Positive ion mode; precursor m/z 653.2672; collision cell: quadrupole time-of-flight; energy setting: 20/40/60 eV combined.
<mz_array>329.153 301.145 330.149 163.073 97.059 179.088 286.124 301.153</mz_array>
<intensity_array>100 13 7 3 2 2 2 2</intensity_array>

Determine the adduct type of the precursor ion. [2M+H]+. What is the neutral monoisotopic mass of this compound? 326.1291. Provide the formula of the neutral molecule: C16H15FN6O. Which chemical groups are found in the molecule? amide; benzene ring; pyrazole; aryl fluoride. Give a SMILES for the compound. Cn1nc(C(=O)Nc2ccc(F)c(-c3nc[nH]n3)c2)cc1C1CC1.
